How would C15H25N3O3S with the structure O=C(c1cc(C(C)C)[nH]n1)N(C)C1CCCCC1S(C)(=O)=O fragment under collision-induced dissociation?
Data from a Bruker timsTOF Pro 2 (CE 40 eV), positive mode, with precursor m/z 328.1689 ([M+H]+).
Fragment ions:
- 81.070; 2 (C6H9+)
- 112.112; 8 (C7H14N+)
- 122.048; 3 (C6H6N2O+)
- 137.071; 100 (C7H9N2O+)
- 192.106; 24 (C8H18NO2S+)
